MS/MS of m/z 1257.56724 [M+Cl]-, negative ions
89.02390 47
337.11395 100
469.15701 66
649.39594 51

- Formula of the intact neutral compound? C58H94O27
- Precursor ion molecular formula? C58H94ClO27-
- Assign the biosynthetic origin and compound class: Terpenoids; Triterpenoids; Oleanane triterpenoids
- Substructure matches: ester; alcohol; glycoside
- Propose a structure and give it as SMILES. CC1OC(OC2C(OC(=O)C34CCC(C)(C)CC3C3=CCC5C6(C)CC(O)C(OC7OC(CO)C(O)C(O)C7O)C(C)(CO)C6CCC5(C)C3(C)CC4)OC(CO)C(O)C2O)C(O)C(OC2OCC(O)(CO)C2O)C1OC1OCC(O)C(O)C1O
- Structure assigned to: Polygalasaponin V
- Organism(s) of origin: Polygala japonica
- MS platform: Orbitrap ID-X
- Energy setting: NCE 30%
